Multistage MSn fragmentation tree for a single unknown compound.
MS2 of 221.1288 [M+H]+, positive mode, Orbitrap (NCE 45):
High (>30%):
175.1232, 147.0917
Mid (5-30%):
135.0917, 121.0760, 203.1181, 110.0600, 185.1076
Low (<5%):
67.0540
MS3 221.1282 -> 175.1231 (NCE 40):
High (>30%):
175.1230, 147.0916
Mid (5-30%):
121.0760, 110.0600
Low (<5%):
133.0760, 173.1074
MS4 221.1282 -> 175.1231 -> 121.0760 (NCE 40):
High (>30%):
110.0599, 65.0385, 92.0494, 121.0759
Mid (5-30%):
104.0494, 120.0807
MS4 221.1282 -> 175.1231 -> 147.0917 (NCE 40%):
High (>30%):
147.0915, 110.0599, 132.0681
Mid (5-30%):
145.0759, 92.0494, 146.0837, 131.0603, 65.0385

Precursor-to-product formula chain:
C12H17N2O2+ -(CH2O2)-> C11H15N2+ -(C4H6)-> C7H9N2+
C12H17N2O2+ -(CH2O2)-> C11H15N2+ -(C2H4)-> C9H11N2+
Q: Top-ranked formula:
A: C12H16N2O2
Q: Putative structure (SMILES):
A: Cc1ccc(N2CCCC(C(=O)O)C2)nc1
Q: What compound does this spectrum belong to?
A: 1-(5-METHYLPYRIDIN-2-YL)PIPERIDINE-3-CARBOXYLIC ACID
